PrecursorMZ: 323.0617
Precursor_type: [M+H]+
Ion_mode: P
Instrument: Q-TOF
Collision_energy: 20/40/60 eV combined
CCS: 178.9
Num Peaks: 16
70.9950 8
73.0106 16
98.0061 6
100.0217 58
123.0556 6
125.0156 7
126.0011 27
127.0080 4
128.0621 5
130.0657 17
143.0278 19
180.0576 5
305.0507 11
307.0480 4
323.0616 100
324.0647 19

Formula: C15H15ClN2O2S
Smiles: Cc1ncsc1C(=O)NC1CCOC1c1ccc(Cl)cc1
Name: N-[2-(4-chlorophenyl)oxolan-3-yl]-4-methyl-1,3-thiazole-5-carboxamide
